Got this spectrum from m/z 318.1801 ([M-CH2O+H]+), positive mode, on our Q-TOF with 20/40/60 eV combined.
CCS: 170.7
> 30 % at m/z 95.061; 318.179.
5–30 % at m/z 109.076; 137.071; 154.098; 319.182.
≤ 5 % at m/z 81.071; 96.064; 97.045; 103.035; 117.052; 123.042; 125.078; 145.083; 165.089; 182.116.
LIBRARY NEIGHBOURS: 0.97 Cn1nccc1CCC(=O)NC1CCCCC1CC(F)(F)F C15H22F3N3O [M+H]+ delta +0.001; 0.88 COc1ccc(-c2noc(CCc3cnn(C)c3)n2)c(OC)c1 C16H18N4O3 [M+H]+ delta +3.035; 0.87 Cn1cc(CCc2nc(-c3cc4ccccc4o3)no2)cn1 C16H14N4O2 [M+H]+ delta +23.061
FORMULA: C18H25N3O4
FRAGMENTS: 137.071 C7H9N2O+; 109.076 C6H9N2+; 95.061 C5H7N2+
GROUPS: carboxylic acid, amide, tertiary amine, benzene ring, piperazine
SMILES: CCN1CCN(C(=O)Cc2ccc(NC(=O)C(C)C(=O)O)cc2)CC1
